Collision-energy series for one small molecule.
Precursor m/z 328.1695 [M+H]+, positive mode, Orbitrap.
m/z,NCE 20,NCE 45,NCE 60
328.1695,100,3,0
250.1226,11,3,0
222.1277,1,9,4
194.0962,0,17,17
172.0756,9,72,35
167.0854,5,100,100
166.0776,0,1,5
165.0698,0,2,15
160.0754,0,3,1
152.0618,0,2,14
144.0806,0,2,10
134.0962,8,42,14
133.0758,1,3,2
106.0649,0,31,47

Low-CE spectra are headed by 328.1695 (C23H22NO+); high-CE spectra are headed by 167.0854 (C13H11+).
{"formula": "C23H21NO", "smiles": "O=C(C(c1ccccc1)c1ccccc1)N1CCCc2ccccc21", "name": "1-(diphenylacetyl)-1,2,3,4-tetrahydroquinoline"}
